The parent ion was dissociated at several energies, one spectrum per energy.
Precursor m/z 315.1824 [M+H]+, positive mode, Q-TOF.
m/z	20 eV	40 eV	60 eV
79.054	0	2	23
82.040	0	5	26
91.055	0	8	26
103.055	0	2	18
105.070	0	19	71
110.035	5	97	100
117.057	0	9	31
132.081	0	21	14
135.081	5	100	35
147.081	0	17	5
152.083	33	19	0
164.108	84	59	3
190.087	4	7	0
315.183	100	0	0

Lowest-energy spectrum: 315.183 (C17H23N4O2+) on top. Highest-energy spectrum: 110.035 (C4H4N3O+) on top.
Give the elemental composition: C17H22N4O2. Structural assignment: c1cn(C(C)C)nc1NC(=O)N1CCc2c(cccc2OC)C1. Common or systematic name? 5-methoxy-N-[1-(propan-2-yl)-1H-pyrazol-3-yl]-1,2,3,4-tetrahydroisoquinoline-2-carboxamide.
